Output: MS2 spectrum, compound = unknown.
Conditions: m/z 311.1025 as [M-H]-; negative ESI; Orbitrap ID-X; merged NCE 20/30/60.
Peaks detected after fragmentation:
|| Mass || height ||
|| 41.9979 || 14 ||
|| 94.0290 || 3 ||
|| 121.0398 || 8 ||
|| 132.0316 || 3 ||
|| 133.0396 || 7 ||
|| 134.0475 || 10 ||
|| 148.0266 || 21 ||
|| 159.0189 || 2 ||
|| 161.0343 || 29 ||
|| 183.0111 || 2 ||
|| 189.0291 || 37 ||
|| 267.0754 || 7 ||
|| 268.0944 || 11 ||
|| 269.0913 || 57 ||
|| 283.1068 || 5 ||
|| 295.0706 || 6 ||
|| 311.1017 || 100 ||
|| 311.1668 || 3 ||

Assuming [M-H]-, subtracting the adduct gives 311.1025 + 1.0073 = 312.1098 Da for the neutral.
My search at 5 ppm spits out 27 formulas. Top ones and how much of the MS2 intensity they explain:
C11H17N6O3P -0.6 ppm, 94%
C10H13FN8O3 +1.0 ppm, 94%
C12H17ClN6O2 -1.2 ppm, 94%
C17H16N2O4 -3.9 ppm, 94%
C8H18FN6O4P -4.3 ppm, 77%
Candidate C17H16N2O4 preferred (-3.9 ppm, RDBE 11); candidates such as C11H17N6O3P achieve the same coverage only with more heteroatom kinds.
Assign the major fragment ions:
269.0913 C15H13N2O3-, loss of C2H2O
189.0291 C9H5N2O3-, loss of C8H10O
161.0343 C8H5N2O2-, loss of C9H10O2
148.0266 C7H4N2O2-, loss of C10H11O2
134.0475 C7H6N2O-, loss of C10H9O3
121.0398 C6H5N2O-, loss of C11H10O3
41.9979 CNO-, loss of C16H15NO3; cyanate
All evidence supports C17H16N2O4 with the connectivity COc1c(C)cccc1C(=O)Nc1ccc2c(c1)NC(=O)CO2.
